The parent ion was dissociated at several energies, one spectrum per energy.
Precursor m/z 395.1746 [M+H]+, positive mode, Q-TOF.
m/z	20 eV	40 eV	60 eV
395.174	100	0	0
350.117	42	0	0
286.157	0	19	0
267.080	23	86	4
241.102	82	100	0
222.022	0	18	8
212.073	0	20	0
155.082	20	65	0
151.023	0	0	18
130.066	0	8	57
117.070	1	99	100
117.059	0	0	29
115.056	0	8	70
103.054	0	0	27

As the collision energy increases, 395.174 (C18H27N4O4S+) gives way to 117.070 (C9H9+) as the dominant ion.
Formula: C18H26N4O4S
Smiles: CN(C)S(=O)(=O)c1cccc2c1CCN(C(=O)NCC1(C)CCC(=O)N1)C2
